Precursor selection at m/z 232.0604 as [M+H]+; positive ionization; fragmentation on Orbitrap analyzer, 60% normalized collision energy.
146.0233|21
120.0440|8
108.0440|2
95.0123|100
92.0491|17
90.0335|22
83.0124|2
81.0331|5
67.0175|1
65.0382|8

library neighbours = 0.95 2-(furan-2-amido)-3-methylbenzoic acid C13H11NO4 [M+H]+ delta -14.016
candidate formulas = C12H9NO4 (-0.1 ppm), C10H11F2NOS (+0.8 ppm), C5H15ClN3O3P (-3.6 ppm), C7H12F3NO2S (-4.2 ppm); 7 CHNOPSFCl formulas within 5 ppm
formula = C12H9NO4
fragments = 146.0233 C8H4NO2+, 120.0440 C7H6NO+, 95.0123 C5H3O2+, 92.0491 C6H6N+, 90.0335 C6H4N+
groups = carboxylic acid, amide, benzene ring, furan
name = 2-(furan-2-amido)benzoic acid
smiles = O=C(Nc1ccccc1C(=O)O)c1ccco1
